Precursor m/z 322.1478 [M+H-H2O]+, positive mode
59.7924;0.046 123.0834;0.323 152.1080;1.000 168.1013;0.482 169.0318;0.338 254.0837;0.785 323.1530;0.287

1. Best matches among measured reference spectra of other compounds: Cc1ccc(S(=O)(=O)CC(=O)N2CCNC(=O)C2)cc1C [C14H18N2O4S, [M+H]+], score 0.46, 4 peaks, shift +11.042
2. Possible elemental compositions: C7H21ClF3N9O (+0.4 ppm), C15H19F2N5O2 (+1.2 ppm), C17H25NO4S (+1.9 ppm), C16H28Cl2FNO (-6.2 ppm), C15H24F3NO2S (+9.2 ppm); 42 CHNOPSFCl formulas within 10 ppm
3. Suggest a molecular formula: C17H25NO4S
4. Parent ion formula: C17H24NO3S+
5. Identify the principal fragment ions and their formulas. 254.0837 C12H16NO3S+; 169.0318 C8H9O2S+; 168.1013 C9H14NO2+; 152.1080 C9H14NO+
6. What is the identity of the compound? 2-[4-(2,4-dimethylbenzenesulfonyl)morpholin-3-yl]cyclopentan-1-ol
7. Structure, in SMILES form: Cc1ccc(S(=O)(=O)N2CCOCC2C2CCCC2O)c(C)c1
8. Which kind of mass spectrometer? Bruker timsTOF Pro 2
9. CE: 20 eV
10. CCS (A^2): 169.7
